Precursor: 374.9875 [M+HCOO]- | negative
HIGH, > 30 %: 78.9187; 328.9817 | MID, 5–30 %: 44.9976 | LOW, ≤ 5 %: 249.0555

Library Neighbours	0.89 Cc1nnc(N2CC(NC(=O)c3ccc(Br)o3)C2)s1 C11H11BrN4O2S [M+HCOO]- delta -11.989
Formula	C16H11BrO3
Fragments	328.9817 C16H10BrO3-, 78.9187 Br-
Groups	ketone, phenol, benzene ring, furan, aryl bromide
Smiles	Cc1oc2ccc(O)cc2c1C(=O)c1ccc(Br)cc1
Instrument	Orbitrap ID-X, MSn scans merged into one pseudo-MS2
Collision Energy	stepped or merged NCE 15/20/40/60
